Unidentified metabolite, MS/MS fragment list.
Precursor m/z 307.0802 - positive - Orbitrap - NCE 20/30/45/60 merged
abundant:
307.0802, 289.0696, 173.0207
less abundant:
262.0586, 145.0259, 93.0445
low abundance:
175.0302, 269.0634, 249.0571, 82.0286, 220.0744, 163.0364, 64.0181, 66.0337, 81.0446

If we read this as [M+H]+, the neutral should be 307.0802 - 1.0073 = 306.0729 Da.
Mass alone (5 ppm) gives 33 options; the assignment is C14H9F3N4O, error +0.3 ppm, RDBE 11.
Main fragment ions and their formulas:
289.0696 C14H8F3N4+, loss of water (H2O)
269.0634 C14H7F2N4+, loss of FH3O
249.0571 C14H6FN4+, loss of F2H4O
173.0207 C8H4F3O+, loss of C6H6N4
145.0259 C7H4F3+, loss of C7H6N4O
Pretty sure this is N-{[1,2,4]TRIAZOLO[4,3-A]PYRIDIN-8-YL}-3-(TRIFLUOROMETHYL)BENZAMIDE, C14H9F3N4O, SMILES O=C(Nc1cccn2cnnc12)c1cccc(C(F)(F)F)c1.
